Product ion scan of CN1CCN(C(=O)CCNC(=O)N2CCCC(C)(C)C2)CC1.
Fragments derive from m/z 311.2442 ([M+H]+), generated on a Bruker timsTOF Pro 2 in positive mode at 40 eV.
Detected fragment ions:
84.081=23% = C5H10N+
97.102=12% = C7H13+
98.024=5% = C4H4NO2+
98.097=8% = C6H12N+
99.093=5% = C5H11N2+
101.108=82% = C5H13N2+
112.076=5% = C6H10NO+
114.128=71% = C7H16N+
140.107=100% = C8H14NO+
155.082=76% = C7H11N2O2+
155.119=3% = C8H15N2O+
167.082=25% = C8H11N2O2+
169.134=4% = C9H17N2O+
198.124=67% = C9H16N3O2+
211.144=11% = C11H19N2O2+
